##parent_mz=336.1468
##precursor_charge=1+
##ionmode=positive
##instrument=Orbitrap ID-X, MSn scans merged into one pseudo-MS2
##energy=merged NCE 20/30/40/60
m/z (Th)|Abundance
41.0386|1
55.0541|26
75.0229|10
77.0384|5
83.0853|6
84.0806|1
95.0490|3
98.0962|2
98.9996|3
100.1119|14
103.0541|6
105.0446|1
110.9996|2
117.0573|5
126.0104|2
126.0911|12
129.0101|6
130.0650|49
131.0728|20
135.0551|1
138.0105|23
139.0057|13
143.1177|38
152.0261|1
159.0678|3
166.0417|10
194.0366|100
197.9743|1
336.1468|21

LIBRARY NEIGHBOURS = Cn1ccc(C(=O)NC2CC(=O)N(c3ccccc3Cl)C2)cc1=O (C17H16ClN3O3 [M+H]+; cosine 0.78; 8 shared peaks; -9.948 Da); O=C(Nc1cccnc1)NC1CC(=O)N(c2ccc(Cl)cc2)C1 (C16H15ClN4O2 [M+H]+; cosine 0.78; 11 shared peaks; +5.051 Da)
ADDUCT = [M+H]+
NEUTRAL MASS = 335.1401
CANDIDATE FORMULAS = C12H23Cl2N7 (+1.0 ppm), C17H22ClN3O2 (-1.6 ppm), C10H19ClFN9O (+3.0 ppm), C18H17N5O2 (+3.9 ppm), C10H18F5N5O2 (+4.3 ppm); 24 CHNOPSFCl formulas within 5 ppm
FORMULA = C17H22ClN3O2
FRAGMENTS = 194.0366 C10H9ClNO+, 143.1177 C7H15N2O+, 138.0105 C7H5ClN+, 131.0728 C9H9N+, 130.0650 C9H8N+, 126.0911 C7H12NO+, 100.1119 C6H14N+, 55.0541 C4H7+
SMILES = CC1CCCN(C(=O)NC2CC(=O)N(c3ccc(Cl)cc3)C2)C1
